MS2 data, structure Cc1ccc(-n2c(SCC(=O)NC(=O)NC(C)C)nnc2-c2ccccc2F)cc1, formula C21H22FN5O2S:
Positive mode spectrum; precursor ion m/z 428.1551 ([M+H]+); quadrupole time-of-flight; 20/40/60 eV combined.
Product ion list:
371.0815 (8), 369.0826 (100, C18H14FN4O2S+), 326.0765 (23, C17H13FN3OS+), 298.0815 (6, C16H13FN3S+), 284.0656 (11, C15H11FN3S+), 177.0468 (8), 149.0515 (22), 123.0245 (31), 122.0405 (27), 121.0453 (9), 102.0344 (6), 101.0380 (5)
